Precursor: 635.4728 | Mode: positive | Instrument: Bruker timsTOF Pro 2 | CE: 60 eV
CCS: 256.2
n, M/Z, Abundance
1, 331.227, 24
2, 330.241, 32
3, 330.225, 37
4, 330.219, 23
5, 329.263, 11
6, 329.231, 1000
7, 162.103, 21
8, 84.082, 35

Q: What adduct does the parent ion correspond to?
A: [2M+Na]+
Q: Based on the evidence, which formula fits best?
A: C17H30N4O
Q: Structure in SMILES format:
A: CCCn1c(C)nnc1CN1CCCC1C1CCCCC1O
